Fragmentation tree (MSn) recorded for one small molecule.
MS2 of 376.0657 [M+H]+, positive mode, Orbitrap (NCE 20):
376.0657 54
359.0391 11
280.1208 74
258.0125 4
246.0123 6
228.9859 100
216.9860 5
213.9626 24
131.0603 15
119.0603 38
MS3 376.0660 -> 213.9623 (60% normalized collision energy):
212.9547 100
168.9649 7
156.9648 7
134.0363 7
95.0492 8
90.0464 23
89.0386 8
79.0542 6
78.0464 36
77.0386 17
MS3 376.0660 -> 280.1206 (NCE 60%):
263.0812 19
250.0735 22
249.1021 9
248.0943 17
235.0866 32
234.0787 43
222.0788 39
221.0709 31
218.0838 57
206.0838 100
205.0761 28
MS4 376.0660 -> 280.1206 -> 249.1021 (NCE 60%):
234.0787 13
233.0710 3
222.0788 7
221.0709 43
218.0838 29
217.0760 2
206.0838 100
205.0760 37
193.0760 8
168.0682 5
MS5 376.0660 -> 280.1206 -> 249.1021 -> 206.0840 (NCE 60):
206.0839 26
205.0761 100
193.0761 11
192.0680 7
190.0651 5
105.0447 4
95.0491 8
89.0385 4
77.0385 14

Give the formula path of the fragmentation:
C17H19BrN3O2+ -(C9H12N3)-> C8H7BrO2+
C17H19BrN3O2+ -(BrH3N)-> C17H16N2O2+ -(CH3O)-> C16H13N2O+ -(C2H3O)-> C14H10N2+
Empirical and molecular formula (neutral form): C17H18BrN3O2
Can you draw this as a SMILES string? COc1cc(Br)cc(CNCc2nc3ccccc3[nH]2)c1OC
